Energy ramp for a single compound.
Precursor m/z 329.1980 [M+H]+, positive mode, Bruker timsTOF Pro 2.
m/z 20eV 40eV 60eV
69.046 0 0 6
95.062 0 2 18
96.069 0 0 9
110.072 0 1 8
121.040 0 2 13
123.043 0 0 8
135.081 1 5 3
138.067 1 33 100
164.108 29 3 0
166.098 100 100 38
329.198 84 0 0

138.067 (C6H8N3O+) becomes the base peak at high energy, while 166.098 (C8H12N3O+) holds that role at low energy.
Provide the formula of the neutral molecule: C18H24N4O2
Identify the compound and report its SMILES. CCn1nc(C)c(NC(=O)N2CCc3c(cccc3OC)C2)c1C
